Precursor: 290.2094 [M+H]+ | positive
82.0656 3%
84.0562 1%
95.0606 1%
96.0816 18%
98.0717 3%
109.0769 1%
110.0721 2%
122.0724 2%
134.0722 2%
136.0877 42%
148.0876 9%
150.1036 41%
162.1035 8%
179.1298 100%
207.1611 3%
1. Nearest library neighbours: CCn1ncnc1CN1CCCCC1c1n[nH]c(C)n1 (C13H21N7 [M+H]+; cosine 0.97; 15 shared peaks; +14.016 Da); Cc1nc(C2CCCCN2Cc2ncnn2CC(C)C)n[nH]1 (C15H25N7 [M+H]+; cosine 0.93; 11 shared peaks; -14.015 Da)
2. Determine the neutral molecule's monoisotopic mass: 289.2015
3. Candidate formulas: C16H26F3N (+1.3 ppm), C11H24FN7O (-1.8 ppm), C14H23N7 (+2.2 ppm), C13H28ClN5 (-4.1 ppm), C18H27NO2 (-7.1 ppm); 7 CHNOPSFCl formulas within 10 ppm
4. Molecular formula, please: C14H23N7
5. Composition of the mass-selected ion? C14H24N7+
6. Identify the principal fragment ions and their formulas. 179.1298 C9H15N4+, 162.1035 C9H12N3+, 150.1036 C8H12N3+, 148.0876 C8H10N3+, 136.0877 C7H10N3+, 96.0816 C6H10N+, 82.0656 C5H8N+
7. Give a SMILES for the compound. CCCn1ncnc1CN1CCCCC1c1n[nH]c(C)n1
8. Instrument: Bruker timsTOF Pro 2
9. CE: 40 eV
10. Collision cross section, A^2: 168.5
